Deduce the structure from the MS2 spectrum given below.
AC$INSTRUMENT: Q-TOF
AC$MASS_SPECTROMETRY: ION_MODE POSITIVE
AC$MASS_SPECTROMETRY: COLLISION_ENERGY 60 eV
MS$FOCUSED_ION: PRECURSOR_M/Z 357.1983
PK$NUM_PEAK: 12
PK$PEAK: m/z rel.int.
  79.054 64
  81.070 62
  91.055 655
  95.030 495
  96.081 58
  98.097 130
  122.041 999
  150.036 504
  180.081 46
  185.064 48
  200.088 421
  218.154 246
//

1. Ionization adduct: [M+H]+
2. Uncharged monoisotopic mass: 356.1900
3. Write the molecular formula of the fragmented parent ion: C21H26FN2O2+
4. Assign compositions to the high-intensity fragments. 200.088 C13H11FN+, 150.036 C8H5FNO+, 122.041 C7H5FN+, 95.030 C6H4F+, 91.055 C7H7+
5. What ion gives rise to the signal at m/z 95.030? C6H4F+
6. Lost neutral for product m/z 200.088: C8H15NO2
7. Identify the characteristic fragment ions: 91.055 = benzyl/tropylium
8. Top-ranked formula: C21H25FN2O2
9. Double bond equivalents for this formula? 10
10. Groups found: amide; methoxy; tertiary amine; benzene ring; piperidine; aryl fluoride
11. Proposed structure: COCC1CCN(C(C(=O)Nc2ccc(F)cc2)c2ccccc2)CC1
